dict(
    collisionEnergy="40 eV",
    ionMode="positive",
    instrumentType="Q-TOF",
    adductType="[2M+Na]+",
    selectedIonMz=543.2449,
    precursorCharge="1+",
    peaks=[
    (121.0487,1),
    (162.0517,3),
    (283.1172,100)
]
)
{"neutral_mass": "260.1273", "precursor_ion": "C26H32N8NaO4+", "fragments": "283.1172 C13H16N4NaO2+", "formula": "C13H16N4O2", "rdbe": "8", "groups": "amide; benzene ring", "smiles": "CCc1ccc(OCC(=O)Nc2n[nH]c(C)n2)cc1", "name": "2-(4-ethylphenoxy)-N-(5-methyl-1H-1,2,4-triazol-3-yl)acetamide"}
